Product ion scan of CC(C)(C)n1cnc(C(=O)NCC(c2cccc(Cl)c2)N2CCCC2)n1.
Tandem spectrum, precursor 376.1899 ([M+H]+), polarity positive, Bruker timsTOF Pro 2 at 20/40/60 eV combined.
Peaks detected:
moz <- c(96.0194, 154.0426, 231.0443, 249.0548, 305.1175, 376.1905)
intensity <- c(245, 385, 184, 1000, 596, 782)
annotation <- c("C3H2N3O+", "C8H9ClN+", "C11H8ClN4+", "C11H10ClN4O+", "C15H18ClN4O+", "C19H27ClN5O+")
CCS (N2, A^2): 196.4
